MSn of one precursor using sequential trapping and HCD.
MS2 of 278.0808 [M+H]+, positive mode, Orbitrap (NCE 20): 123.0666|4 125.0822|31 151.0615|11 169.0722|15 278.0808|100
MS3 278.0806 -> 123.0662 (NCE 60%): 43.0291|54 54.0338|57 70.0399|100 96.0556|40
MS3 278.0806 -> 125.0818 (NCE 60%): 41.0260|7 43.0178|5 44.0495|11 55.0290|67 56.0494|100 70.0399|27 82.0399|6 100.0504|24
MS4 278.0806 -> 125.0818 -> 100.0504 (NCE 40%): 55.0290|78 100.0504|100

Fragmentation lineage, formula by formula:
C12H13ClN5O+ -(C7H6ClNO)-> C5H7N4+
C12H13ClN5O+ -(C7H4ClNO)-> C5H9N4+
What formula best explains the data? C12H12ClN5O. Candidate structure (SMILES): O=C(Nc1ccccc1Cl)N1CCn2cnnc2C1.
